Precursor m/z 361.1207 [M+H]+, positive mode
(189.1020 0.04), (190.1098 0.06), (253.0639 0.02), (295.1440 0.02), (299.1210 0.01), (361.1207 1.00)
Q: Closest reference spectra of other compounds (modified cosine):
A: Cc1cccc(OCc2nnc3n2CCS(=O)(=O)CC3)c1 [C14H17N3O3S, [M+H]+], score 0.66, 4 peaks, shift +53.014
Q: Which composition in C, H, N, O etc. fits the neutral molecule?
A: C18H20N2O4S
Q: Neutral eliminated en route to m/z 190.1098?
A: C7H7O3S
Q: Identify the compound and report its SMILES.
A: COc1ccc(S(=O)(=O)Nc2cccc(N3CCCCC3=O)c2)cc1
Q: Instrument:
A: Orbitrap ID-X
Q: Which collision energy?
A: 20% (normalized)
